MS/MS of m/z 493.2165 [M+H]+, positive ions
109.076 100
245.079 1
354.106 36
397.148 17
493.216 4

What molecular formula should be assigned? C23H27F3N6O3. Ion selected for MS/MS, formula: C23H28F3N6O3+. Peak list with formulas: 397.148 C18H20F3N4O3+; 354.106 C16H15F3N3O3+; 109.076 C6H9N2+. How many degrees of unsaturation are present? 12. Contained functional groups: amide; methoxy; benzene ring; pyrazole; trifluoromethyl. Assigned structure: COc1ccc(C2CC(C(F)(F)F)n3ncc(C(=O)N(C)Cc4cnn(C)c4C)c3N2)cc1OC. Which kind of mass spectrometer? Orbitrap ID-X. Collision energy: 15% (normalized).
